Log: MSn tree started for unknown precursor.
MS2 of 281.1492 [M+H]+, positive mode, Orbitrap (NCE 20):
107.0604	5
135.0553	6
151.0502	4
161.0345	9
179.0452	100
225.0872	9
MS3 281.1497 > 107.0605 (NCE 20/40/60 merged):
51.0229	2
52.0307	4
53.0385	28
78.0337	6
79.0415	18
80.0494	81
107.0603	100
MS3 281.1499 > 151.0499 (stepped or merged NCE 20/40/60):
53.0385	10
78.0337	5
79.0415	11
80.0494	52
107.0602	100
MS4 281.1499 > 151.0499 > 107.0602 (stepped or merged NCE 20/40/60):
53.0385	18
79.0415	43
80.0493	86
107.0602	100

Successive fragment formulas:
C14H21N2O4+ -(C8H14O4)-> C6H7N2+
C14H21N2O4+ -(C7H14O2)-> C7H7N2O2+ -(CO2)-> C6H7N2+
1. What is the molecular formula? C14H20N2O4
2. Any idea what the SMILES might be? O=C(NC(C(=O)OCC)c1ccncc1)OC(C)(C)C
